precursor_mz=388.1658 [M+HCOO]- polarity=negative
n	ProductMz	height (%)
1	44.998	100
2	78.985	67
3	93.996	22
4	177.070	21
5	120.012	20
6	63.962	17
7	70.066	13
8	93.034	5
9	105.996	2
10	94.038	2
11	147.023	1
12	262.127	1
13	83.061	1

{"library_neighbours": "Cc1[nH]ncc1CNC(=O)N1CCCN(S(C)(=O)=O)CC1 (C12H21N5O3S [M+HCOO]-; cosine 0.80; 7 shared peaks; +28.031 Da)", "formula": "C14H25N5O3S", "fragments": "177.070 C6H13N2O2S-, 120.012 C3H6NO2S-, 93.996 CH4NO2S-, 78.985 CH3O2S-, 63.962 O2S-", "smiles": "CCn1nc(C)c(NC(=O)N2CCCN(S(C)(=O)=O)CC2)c1C", "instrument": "Orbitrap ID-X", "collision_energy": "NCE 60"}
